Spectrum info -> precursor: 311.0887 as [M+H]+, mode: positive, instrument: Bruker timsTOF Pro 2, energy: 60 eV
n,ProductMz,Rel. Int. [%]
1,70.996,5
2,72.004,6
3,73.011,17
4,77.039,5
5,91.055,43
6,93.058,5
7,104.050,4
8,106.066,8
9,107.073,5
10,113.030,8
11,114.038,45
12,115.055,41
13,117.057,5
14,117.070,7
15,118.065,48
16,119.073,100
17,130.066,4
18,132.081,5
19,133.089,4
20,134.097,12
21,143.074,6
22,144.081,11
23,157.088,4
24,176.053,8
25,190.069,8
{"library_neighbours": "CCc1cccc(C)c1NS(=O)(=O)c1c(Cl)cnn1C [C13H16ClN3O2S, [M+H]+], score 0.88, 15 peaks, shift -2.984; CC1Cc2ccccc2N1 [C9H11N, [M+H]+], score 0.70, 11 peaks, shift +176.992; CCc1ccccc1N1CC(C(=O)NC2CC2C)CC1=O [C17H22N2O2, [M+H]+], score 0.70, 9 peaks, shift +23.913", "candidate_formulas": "C14H18N2O2S2 (+1.5 ppm), C11H14ClF3N4O (+1.9 ppm), C12H17F3N2S2 (+9.3 ppm); 65 CHNOPSFCl formulas within 10 ppm", "formula": "C14H18N2O2S2", "precursor_ion": "C14H19N2O2S2+", "diagnostic_ions": "91.055 = benzyl/tropylium, 77.039 = phenyl", "groups": "aniline nitrogen; sulfonamide; benzene ring; thiazole", "smiles": "N(c1c(C)cccc1CC)S(=O)(=O)c1sc(C)nc1C", "name": "N-(2-ethyl-6-methylphenyl)-2,4-dimethyl-1,3-thiazole-5-sulfonamide"}
